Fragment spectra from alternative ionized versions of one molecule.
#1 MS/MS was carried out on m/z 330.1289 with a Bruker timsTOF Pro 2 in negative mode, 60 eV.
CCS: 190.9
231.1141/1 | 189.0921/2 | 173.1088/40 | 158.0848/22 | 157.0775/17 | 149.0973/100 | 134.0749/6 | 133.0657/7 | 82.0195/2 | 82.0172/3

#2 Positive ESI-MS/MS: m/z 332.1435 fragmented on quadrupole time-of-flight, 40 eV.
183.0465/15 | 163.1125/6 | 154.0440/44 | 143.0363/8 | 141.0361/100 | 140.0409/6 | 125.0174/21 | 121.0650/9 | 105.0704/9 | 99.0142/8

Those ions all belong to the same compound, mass 331.1362 from 330.1289 as [M-H]-; 331.1362 from 332.1435 as [M+H]+.
{"formula": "C17H21N3O2S", "fragments": "from the [M-H]- precursor, 149.0973 C10H13O-; 133.0657 C9H9O-", "smiles": "Cc1ccc(C(C)C)c(OCC(=O)Nc2nnc(C3CC3)s2)c1"}
